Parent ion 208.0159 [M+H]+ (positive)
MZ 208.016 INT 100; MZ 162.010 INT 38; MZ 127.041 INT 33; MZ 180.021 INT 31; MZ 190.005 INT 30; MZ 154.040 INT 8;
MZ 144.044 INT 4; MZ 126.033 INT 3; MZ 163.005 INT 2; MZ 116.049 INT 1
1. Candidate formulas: C10H6ClNO2 (-0.4 ppm), C5H3F2N3O4 (-2.6 ppm), C8H2FN3O3 (+2.9 ppm), C6H4F3N3S (+4.0 ppm); 7 CHNOPSFCl formulas within 5 ppm
2. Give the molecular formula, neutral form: C10H6ClNO2
3. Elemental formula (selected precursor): C10H7ClNO2+
4. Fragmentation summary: 190.005 C10H5ClNO+, 180.021 C9H7ClNO+, 162.010 C9H5ClN+, 144.044 C9H6NO+, 127.041 C9H5N+
5. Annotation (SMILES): O=C(O)c1cc(Cl)cc2cccnc12
6. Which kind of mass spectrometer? Orbitrap ID-X
7. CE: NCE 20/60 merged
